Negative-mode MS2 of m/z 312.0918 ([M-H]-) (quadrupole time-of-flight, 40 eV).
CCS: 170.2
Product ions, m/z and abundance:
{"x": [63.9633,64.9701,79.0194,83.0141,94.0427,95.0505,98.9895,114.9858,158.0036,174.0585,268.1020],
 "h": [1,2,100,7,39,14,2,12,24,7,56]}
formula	C14H19NO5S
smiles	Cc1oc(C)c(S(=O)(=O)N2CC3CCCC3C2)c1C(=O)O
